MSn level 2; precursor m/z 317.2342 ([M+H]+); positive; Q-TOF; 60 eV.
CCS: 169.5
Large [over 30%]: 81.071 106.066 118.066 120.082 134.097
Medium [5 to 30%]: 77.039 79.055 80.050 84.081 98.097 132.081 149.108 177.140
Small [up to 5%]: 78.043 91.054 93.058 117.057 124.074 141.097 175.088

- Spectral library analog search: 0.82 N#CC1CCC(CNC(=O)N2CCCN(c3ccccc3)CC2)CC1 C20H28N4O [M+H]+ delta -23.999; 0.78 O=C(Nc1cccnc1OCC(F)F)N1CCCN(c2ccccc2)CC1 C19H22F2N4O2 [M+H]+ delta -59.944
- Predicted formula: C18H28N4O
- What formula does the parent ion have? C18H29N4O+
- Assign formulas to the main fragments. 120.082 C8H10N+, 106.066 C7H8N+, 81.071 C6H9+
- Unsaturation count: 7
- Connectivity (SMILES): NCC1CCC(NC(=O)N2CCCN(c3ccccc3)CC2)C1
